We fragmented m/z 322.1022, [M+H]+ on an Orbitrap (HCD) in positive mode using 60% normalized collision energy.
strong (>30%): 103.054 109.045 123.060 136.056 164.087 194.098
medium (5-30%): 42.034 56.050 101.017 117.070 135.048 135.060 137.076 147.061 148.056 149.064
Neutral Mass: 321.0947
Precursor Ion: C15H17FN3O2S+
Fragments: 194.098 C11H13FNO+, 164.087 C10H11FN+, 147.061 C10H8F+, 136.056 C8H7FN+, 135.060 C9H8F+, 123.060 C8H8F+, 109.045 C7H6F+, 103.054 C8H7+
Diagnostic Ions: 109.045 = fluorobenzyl
Formula: C15H16FN3O2S
Rdbe: 9
Groups: amide; tertiary amine; benzene ring; morpholine; thiazole; aryl fluoride
Smiles: O=C(CN1CCOC(c2cccc(F)c2)C1)Nc1nccs1
